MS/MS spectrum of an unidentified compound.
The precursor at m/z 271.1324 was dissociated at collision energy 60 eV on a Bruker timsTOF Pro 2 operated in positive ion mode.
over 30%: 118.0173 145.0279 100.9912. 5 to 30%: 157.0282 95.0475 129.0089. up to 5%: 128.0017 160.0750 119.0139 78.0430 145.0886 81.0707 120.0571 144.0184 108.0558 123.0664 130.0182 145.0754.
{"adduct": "[M+H]+", "formula": "C12H19ClN4O", "smiles": "c1(N)ncnc(NCC2CCOC(C)(C)C2)c1Cl"}
